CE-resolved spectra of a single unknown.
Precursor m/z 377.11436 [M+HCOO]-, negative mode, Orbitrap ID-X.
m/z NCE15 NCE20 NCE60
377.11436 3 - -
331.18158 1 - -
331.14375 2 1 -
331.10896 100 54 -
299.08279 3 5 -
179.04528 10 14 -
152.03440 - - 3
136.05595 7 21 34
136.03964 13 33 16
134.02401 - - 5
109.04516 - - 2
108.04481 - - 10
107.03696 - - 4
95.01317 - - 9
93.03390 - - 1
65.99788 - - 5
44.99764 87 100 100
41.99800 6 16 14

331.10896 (C17H16FN2O4-) is most intense at low collision energy but is overtaken by 44.99764 (CHO2-) at high collision energy.
FRAGMENTS	331.10896 C17H16FN2O4-; 136.05595 C8H7FN-; 108.04481 C6H6NO-; 44.99764 CHO2-; 41.99800 CNO-
FORMULA	C17H17FN2O4
SMILES	COC(CNC(=O)Nc1ccc2c(c1)OCO2)c1cccc(F)c1
